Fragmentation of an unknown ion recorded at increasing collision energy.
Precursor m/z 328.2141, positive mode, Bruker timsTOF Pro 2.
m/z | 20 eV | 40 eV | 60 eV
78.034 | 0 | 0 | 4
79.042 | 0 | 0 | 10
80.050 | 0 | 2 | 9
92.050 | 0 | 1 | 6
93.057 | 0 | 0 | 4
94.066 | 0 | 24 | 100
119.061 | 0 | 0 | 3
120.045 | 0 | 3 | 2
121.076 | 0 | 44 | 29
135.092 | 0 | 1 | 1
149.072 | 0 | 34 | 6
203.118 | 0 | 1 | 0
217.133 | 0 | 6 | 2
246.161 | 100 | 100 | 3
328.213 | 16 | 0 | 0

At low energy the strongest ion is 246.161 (C14H20N3O+), but at high energy 94.066 (C6H8N+) outgrows it.
Q: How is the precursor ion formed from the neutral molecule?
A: [M+H]+
Q: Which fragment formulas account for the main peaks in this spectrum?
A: 246.161 C14H20N3O+; 149.072 C8H9N2O+; 121.076 C7H9N2+; 94.066 C6H8N+; 79.042 C5H5N+
Q: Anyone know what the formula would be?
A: C18H25N5O
Q: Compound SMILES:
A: Cc1cnn(CC2CCCCN2C(=O)c2ccnc(N(C)C)c2)c1
